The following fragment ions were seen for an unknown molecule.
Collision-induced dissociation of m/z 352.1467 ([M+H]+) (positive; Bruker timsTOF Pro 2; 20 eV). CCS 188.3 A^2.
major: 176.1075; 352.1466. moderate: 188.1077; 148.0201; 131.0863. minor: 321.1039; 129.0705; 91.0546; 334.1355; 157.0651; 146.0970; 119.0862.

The [M+H]+ assignment implies a neutral mass of 352.1467 - 1.0073 = 351.1394 Da.
Mass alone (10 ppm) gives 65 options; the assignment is C20H18FN3O2, error +3.2 ppm, RDBE 13.
Product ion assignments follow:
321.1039 C19H14FN2O2+, loss of methylamine (CH5N)
176.1075 C11H14NO+, loss of C9H5FN2O
148.0201 C8H3FNO+, loss of C12H16N2O
Cleavage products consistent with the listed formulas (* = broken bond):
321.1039 *C(=O)CC(CNC(=O)c1ccc(F)c(C#N)c1)C(*)c1ccccc1
176.1075 *C1CC(=O)N(C)C1c1ccccc1
148.0201 *C(=O)c1ccc(F)c(C#N)c1
Result: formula C20H18FN3O2, SMILES CN1C(=O)CC(CNC(=O)c2ccc(F)c(C#N)c2)C1c1ccccc1
